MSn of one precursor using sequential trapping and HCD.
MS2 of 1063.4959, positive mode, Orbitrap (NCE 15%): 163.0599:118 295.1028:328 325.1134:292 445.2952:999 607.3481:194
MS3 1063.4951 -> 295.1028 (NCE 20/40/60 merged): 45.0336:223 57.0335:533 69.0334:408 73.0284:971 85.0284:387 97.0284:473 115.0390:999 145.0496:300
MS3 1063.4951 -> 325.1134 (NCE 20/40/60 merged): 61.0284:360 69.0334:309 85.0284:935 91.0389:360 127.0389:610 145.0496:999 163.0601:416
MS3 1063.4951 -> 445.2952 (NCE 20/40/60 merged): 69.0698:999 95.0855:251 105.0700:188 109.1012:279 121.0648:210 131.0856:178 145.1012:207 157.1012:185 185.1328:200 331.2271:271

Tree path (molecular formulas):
C50H79O24+ -(C38H58O14)-> C12H21O10+
C50H79O24+ -(C23H38O19)-> C27H41O5+
1. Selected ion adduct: [M+H]+
2. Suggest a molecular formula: C50H78O24
3. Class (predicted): Steroids and steroid derivatives / Steroidal glycosides
4. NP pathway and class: Terpenoids > Steroids > Spirostane steroids
5. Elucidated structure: CC1CCC2(OC1)OC1CC3C4CCC5CC(OC6OC(CO)C(OC7OC(CO)C(O)C(OC8OCC(O)C(O)C8O)C7OC7OC(CO)C(O)C(O)C7O)C(O)C6O)C(O)CC5(C)C4=CC(=O)C3(C)C1C2C
